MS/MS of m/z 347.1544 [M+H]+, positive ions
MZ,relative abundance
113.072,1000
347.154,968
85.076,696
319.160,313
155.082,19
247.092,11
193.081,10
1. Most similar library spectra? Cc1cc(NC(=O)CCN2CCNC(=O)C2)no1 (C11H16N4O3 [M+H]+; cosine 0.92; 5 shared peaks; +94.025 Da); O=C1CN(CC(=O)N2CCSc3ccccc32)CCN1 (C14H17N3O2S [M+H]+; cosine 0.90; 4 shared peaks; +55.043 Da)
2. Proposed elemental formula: C17H22N4O2S
3. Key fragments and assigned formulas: 319.160 C16H23N4OS+, 113.072 C5H9N2O+, 85.076 C4H9N2+
4. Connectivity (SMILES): N#Cc1c(NC(=O)CCN2CCNC(=O)C2)sc2c1CCCCC2
5. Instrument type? Bruker timsTOF Pro 2
6. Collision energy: 20/40/60 eV combined
7. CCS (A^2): 186.5
